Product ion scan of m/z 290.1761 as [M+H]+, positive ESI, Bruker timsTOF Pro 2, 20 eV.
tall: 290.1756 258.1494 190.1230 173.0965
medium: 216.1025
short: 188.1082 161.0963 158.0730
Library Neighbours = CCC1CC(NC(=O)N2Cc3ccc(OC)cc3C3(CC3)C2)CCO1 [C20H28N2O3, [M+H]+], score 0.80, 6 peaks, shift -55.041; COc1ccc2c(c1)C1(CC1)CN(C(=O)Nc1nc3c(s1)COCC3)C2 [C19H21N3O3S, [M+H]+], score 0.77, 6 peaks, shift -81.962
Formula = C17H23NO3
Fragments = 258.1494 C16H20NO2+, 216.1025 C13H14NO2+, 190.1230 C12H16NO+, 188.1082 C12H14NO+, 173.0965 C12H13O+
Groups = amide, methoxy, benzene ring
Smiles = c12ccc(OC)cc1C1(CC1)CN(C(=O)CC(C)OC)C2
